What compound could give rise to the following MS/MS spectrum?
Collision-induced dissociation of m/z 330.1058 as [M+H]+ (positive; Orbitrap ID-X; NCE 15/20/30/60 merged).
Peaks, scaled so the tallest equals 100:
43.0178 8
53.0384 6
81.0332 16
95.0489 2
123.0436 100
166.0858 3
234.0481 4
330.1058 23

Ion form [M+H]+; neutral M computed as 330.1058 - 1.0073 = 329.0985.
At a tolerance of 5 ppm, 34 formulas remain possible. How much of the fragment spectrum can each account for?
C12H11N9O3 +0.1 ppm, 100%
C14H14F3N3O3 -0.6 ppm, 100%
C12H19N5O2S2 +1.5 ppm, 100%
C11H15N5O7 +4.2 ppm, 100%
Candidates C14H14F3N3O3 and C12H11N9O3 explain the spectrum equally; C14H14F3N3O3 is correct (-0.6 ppm, RDBE 8).
Diagnostic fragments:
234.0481 C8H7F3N3O2+, loss of C6H8O
123.0436 C7H7O2+, loss of C7H8F3N3O
81.0332 C5H5O+, loss of C9H10F3N3O2
53.0384 C4H5+, loss of C10H10F3N3O3
43.0178 C2H3O+, loss of C12H12F3N3O2
Likely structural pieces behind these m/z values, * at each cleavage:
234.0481 *C(=O)NCCn1nc(C(F)(F)F)ccc1=O
123.0436 *C(=O)c1cc(C)oc1C
Annotation: c1c(C)oc(C)c1C(=O)NCCn1nc(C(F)(F)F)ccc1=O, C14H14F3N3O3
